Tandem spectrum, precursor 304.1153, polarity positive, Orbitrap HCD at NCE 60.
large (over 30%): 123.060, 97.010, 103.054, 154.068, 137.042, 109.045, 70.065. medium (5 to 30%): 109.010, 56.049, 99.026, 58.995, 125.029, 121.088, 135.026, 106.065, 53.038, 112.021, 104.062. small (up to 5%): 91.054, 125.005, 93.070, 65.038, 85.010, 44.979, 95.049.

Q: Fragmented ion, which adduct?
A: [M+H]+
Q: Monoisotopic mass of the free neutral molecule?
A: 303.1093
Q: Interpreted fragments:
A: 154.068 C8H12NS+; 137.042 C8H9S+; 123.060 C8H8F+; 109.045 C7H6F+; 109.010 C6H5S+; 103.054 C8H7+; 97.010 C5H5S+; 70.065 C4H8N+
Q: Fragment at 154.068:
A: C8H12NS+
Q: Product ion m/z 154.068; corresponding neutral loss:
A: C9H7FO
Q: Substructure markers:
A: 109.045 = fluorobenzyl
Q: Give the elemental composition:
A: C17H18FNOS
Q: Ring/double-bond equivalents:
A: 9
Q: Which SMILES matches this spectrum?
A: O=C(CCc1ccccc1F)NCC1(c2ccsc2)CC1
